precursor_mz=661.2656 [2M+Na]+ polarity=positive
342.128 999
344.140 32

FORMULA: C18H19F2NO2
INSTRUMENT: Bruker timsTOF Pro 2
COLLISION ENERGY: stepped 20/40/60 eV
CCS: 262.6
